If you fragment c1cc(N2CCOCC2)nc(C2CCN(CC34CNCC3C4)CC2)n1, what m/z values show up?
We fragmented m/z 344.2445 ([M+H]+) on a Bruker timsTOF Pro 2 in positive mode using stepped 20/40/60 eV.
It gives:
96.0814|0.104 (C6H10N+)
232.1447|0.284 (C13H18N3O+)
247.1551|0.116 (C13H19N4O+)
249.1703|0.370 (C13H21N4O+)
261.1715|0.095 (C14H21N4O+)
262.1915|0.197
344.2455|1.000 (C19H30N5O+)
